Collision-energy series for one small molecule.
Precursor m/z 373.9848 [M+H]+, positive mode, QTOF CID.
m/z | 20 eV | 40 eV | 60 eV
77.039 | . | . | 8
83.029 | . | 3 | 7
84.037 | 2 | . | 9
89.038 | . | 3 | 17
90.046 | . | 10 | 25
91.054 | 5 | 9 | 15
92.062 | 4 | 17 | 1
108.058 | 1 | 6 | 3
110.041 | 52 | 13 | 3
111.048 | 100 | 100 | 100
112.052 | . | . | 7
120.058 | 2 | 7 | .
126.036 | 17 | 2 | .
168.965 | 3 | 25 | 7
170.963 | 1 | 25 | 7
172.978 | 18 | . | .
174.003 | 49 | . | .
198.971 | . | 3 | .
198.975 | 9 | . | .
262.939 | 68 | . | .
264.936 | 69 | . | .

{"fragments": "262.939 C8H8BrO3S+, 174.003 C6H5FNO2S+, 168.965 C7H6Br+, 110.041 C6H5FN+, 92.062 C7H8+, 91.054 C7H7+, 90.046 C7H6+, 89.038 C7H5+", "formula": "C14H13BrFNO3S", "smiles": "COc1cc(C)c(Br)cc1S(=O)(=O)Nc1ccc(F)cc1"}
